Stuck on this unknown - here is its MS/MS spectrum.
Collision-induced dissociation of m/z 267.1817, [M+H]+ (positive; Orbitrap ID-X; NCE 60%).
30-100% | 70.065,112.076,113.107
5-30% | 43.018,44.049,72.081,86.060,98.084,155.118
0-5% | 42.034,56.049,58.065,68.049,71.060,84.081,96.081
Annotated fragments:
155.118 C8H15N2O+, 113.107 C6H13N2+, 112.076 C6H10NO+, 98.084 C5H10N2+, 86.060 C4H8NO+, 72.081 C4H10N+, 70.065 C4H8N+, 43.018 C2H3O+
Which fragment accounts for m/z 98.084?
C5H10N2+
Neutral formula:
C13H22N4O2
Calc. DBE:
5
Assigned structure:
CC(=O)N1CCN(C(C)c2nc(C(C)C)no2)CC1
